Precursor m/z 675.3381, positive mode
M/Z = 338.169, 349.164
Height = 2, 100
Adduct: [2M+Na]+. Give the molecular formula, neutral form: C18H22N4O2. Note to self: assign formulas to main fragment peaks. 349.164 C18H22N4NaO2+. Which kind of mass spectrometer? Bruker timsTOF Pro 2. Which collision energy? 20/40/60 eV combined. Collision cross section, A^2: 261.8.
